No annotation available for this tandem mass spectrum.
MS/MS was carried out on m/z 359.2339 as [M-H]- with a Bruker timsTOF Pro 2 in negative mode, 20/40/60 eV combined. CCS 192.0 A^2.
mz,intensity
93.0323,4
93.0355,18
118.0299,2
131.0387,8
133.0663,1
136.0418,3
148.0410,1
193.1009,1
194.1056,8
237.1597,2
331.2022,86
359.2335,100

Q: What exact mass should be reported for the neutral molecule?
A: 360.2413
Q: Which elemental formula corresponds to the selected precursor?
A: C21H31N2O3-
Q: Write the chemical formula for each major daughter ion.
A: 331.2022 C19H27N2O3-; 194.1056 C10H14N2O2-; 131.0387 C8H5NO-; 93.0355 C6H5O-
Q: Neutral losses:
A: C2H4 (ethylene) to 331.2022
Q: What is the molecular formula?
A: C21H32N2O3
Q: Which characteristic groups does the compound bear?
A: amide; benzene ring
Q: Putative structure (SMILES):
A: CCOc1ccccc1C(=O)NC(C(=O)NC1CCCCCC1)C(C)C
